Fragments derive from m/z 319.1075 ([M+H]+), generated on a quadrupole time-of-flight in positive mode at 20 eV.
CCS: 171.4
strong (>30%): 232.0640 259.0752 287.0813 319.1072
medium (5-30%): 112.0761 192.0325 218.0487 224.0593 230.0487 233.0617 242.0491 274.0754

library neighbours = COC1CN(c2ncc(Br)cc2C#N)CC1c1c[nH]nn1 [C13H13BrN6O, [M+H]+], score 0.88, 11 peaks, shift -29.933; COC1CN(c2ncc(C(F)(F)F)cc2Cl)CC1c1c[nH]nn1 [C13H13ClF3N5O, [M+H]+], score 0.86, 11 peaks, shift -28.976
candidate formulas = C14H15ClN6O (+2.0 ppm), C12H19FN4OS2 (+5.6 ppm), C9H17F3N4O3S (+9.0 ppm); 71 CHNOPSFCl formulas within 10 ppm
formula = C14H15ClN6O
fragments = 287.0813 C13H12ClN6+; 232.0640 C12H11ClN3+; 218.0487 C11H9ClN3+
smiles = N1(c2nc(C)c(C#N)cc2Cl)CC(OC)C(c2c[nH]nn2)C1
